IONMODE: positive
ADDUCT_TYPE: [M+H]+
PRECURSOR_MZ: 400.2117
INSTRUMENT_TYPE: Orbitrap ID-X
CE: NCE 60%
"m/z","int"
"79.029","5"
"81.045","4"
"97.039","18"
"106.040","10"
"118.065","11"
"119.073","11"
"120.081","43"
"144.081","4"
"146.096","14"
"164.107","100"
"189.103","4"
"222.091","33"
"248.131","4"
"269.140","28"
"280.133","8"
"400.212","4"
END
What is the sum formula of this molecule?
C24H25N5O
Which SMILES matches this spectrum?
Cc1cc(C)cc(Nc2c(-c3ccc(N4CCOCC4)cc3)nc3cnccn23)c1
What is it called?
N-(3,5-DIMETHYLPHENYL)-2-[4-(MORPHOLIN-4-YL)PHENYL]IMIDAZO[1,2-A]PYRAZIN-3-AMINE
